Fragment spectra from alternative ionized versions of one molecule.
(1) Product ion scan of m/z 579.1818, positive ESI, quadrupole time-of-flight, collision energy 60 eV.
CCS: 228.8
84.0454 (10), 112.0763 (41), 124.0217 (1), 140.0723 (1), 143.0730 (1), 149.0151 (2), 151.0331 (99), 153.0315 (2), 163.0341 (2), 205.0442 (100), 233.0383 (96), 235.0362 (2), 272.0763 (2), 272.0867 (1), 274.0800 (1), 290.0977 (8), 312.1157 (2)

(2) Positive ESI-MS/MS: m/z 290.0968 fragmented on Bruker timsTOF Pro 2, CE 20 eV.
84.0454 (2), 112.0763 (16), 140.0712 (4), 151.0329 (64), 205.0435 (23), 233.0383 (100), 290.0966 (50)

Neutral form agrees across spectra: 289.0873 from 579.1818 as [2M+H]+; 289.0895 from 290.0968 as [M+H]+.
State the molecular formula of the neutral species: C14H15N3O2S. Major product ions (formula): from the [2M+H]+ precursor, 205.0442 C10H9N2OS+; 151.0331 C7H7N2S+; 112.0763 C6H10NO+; 84.0454 C4H6NO+. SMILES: CCN1CC(C(=O)Nc2ccc3scnc3c2)CC1=O.
